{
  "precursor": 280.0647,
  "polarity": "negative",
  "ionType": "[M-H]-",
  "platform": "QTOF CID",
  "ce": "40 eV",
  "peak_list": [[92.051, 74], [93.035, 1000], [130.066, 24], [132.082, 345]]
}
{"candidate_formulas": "C13H15NO4S (-0.7 ppm), C10H13F2NO6 (+3.1 ppm), C10H16FNO5S (-4.8 ppm), C9H14F2N3O3P (-7.5 ppm), C9H17ClN3O3P (+8.4 ppm); 31 CHNOPSFCl formulas within 10 ppm", "formula": "C13H15NO4S", "fragments": "132.082 C9H10N-, 93.035 C6H5O-", "groups": "carboxylic acid, amide, thioether, benzene ring", "smiles": "O=C(COc1ccccc1)NC1(C(=O)O)CCSC1"}
